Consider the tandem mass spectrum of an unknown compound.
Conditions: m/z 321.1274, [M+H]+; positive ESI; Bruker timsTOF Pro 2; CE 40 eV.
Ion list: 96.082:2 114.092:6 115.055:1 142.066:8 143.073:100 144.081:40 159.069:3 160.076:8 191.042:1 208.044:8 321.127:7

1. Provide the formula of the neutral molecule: C16H20N2O3S
2. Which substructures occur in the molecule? alcohol; sulfonamide; benzene ring; pyridine; pyrrolidine
3. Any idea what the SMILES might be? Cc1ccc(S(=O)(=O)N2CC(C)C(CO)C2)c2cccnc12
